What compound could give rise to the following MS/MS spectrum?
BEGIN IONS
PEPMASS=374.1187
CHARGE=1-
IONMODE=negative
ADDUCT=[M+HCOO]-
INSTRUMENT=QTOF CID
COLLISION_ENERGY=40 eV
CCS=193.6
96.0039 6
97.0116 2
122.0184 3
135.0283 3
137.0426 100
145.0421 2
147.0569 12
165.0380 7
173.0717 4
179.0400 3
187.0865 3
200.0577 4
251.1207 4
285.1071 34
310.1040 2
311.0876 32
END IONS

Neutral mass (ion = [M+HCOO]-): 374.1187 - 44.9982 = 329.1205 Da.
formula_candidates=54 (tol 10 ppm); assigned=C17H19N3O2S; error=+2.1 ppm; rdbe=10
Formulas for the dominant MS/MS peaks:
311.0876 C17H15N2O2S-, loss of CH5NO2
285.1071 C16H17N2OS-, loss of C2H3NO3
165.0380 C9H9OS-, loss of C9H11N3O3
147.0569 C8H7N2O-, loss of C10H13NO3S
137.0426 C8H9S-, loss of C10H11N3O4
Fragment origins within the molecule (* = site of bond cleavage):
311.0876 *C(=O)Nc1cccc(CNC(=O)C2CC2c2ccc(C)s2)c1
285.1071 *Nc1cccc(CNC(=O)C2CC2c2ccc(C)s2)c1
165.0380 *C(=O)C1CC1c1ccc(C)s1
147.0569 *Cc1cccc(NC(N)=O)c1
Solution: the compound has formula C17H19N3O2S and SMILES Cc1ccc(C2CC2C(=O)NCc2cccc(NC(N)=O)c2)s1.
